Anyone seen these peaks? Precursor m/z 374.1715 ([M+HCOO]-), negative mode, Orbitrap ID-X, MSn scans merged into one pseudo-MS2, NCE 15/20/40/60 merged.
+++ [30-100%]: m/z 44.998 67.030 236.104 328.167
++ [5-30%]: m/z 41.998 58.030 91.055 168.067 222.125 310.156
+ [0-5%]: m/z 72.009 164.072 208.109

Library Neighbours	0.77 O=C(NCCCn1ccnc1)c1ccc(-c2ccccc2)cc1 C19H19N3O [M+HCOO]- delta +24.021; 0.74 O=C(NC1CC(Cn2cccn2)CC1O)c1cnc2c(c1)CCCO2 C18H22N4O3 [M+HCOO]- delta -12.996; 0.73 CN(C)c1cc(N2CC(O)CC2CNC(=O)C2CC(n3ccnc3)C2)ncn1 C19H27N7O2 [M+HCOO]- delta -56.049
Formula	C18H23N3O3
Precursor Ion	C19H24N3O5-
Smiles	O=C(COCc1ccccc1)NC1CC(Cn2ccnc2)CC1O
